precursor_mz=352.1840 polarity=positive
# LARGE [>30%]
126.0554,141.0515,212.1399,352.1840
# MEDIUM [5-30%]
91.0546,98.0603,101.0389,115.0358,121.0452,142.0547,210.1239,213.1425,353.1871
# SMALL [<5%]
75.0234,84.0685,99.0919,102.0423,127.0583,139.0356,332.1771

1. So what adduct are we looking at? [M+H]+
2. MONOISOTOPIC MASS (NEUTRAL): 351.1758
3. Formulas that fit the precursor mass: C9H25F3N7O2P (+2.2 ppm), C18H23F2N3O2 (+2.5 ppm), C14H30N3O3PS (+6.2 ppm), C10H25N9O3S (-9.6 ppm); 40 CHNOPSFCl formulas within 10 ppm
4. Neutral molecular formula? C18H23F2N3O2
5. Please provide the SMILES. CC(c1ccc(F)c(F)c1)N1CCN(CCN2C(=O)CCC2=O)CC1
6. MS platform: Bruker timsTOF Pro 2
7. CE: 20/40/60 eV combined
8. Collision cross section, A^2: 186.1
